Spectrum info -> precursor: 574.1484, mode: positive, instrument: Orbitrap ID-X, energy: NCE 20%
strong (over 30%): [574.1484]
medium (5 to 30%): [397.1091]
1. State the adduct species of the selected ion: [M+H]+
2. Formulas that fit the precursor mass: C30H22ClF6N3 (+0.8 ppm), C25H22F3N7O4S (+0.9 ppm), C21H21F5N9O3P (-2.4 ppm), C24H32NO11PS (-3.9 ppm), C16H30F3N5O10S2 (+4.4 ppm); 341 CHNOPSFCl formulas within 5 ppm
3. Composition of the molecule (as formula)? C25H22F3N7O4S
4. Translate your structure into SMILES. c1cc(NC(=O)Nc2ccc(N(C)c3ccnc(Nc4cccc(S(N)(=O)=O)c4)n3)cc2)ccc1OC(F)(F)F
